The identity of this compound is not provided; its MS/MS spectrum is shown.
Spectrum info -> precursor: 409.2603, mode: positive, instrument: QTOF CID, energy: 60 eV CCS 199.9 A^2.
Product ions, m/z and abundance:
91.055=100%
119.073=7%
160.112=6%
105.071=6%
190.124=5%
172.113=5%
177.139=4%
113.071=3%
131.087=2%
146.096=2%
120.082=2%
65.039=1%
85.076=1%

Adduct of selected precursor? [M+H]+. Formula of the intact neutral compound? C24H32N4O2. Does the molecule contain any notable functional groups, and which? alcohol, tertiary amine, urea, benzene ring, pyrrolidine. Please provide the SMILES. O=C(NCc1ccc(CN2CCC(O)C2)cc1)NC1CCN(Cc2ccccc2)C1.
